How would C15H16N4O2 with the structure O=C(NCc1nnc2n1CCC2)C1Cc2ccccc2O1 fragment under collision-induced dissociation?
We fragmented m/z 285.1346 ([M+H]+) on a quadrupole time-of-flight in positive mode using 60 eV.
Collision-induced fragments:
|Mass|I(rel)|
|:-:|:-:|
|65.0388|8|
|67.0542|3|
|68.0497|5|
|77.0390|3|
|82.0402|15|
|91.0545|100|
|93.0578|8|
|103.0545|3|
|110.0715|57|
|119.0494|7|
|122.0716|35|
Ion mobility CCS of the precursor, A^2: 167.3
